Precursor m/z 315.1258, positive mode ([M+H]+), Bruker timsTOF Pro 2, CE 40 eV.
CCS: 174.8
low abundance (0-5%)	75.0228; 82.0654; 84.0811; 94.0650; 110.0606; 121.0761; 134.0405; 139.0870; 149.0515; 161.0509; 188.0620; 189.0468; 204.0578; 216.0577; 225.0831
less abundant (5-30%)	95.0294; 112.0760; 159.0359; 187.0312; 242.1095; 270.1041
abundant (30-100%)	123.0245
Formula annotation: C16H15FN4O2
Can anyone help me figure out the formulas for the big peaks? 270.1041 C15H13FN3O+; 242.1095 C14H13FN3+; 187.0312 C10H4FN2O+; 159.0359 C9H4FN2+; 95.0294 C6H4F+
Structure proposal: N#Cc1nc(-c2ccc(F)cc2)oc1N1CCC(C(N)=O)CC1
